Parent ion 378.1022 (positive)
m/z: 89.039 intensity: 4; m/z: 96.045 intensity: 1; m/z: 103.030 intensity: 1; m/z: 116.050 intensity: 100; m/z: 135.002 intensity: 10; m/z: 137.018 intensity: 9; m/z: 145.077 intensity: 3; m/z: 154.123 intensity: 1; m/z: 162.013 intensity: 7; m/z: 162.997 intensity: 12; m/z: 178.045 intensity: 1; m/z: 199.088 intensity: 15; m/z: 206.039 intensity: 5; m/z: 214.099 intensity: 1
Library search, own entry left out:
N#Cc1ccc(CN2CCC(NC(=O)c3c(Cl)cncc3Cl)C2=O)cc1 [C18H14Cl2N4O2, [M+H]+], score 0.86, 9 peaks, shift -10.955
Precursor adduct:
[M+H]+
Anyone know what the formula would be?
C19H15N5O2S
Suggested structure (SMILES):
c1cnc2sc(C(=O)NC3CCN(Cc4ccc(C#N)cc4)C3=O)nc2c1
Instrument:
Bruker timsTOF Pro 2
Collision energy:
40 eV
Collision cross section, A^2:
197.1
